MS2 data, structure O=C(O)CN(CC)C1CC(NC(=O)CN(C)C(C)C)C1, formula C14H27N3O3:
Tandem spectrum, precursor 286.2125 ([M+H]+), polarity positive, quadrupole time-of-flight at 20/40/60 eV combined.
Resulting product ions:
70.0651  4 (C4H8N+) | 80.0494  2 (C5H6N+) | 82.0651  13 (C5H8N+) | 86.0965  93 (C5H12N+) | 97.0887  3 (C6H11N+) | 110.0967  4 (C7H12N+) | 127.0629  2 (C6H9NO2+) | 141.1030  4 (C7H13N2O+) | 156.1025  26 (C8H14NO2+) | 183.1504  23 (C10H19N2O+) | 244.1656  4 (C11H22N3O3+) | 286.2131  100 (C14H28N3O3+)
CCS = 177.8
